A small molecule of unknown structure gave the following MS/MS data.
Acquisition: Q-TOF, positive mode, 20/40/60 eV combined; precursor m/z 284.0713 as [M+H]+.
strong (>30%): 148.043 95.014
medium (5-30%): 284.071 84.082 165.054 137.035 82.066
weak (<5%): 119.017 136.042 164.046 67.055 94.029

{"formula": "C11H13N3O4S", "smiles": "CC1(S(=O)(=O)NCc2noc(-c3ccco3)n2)CC1"}
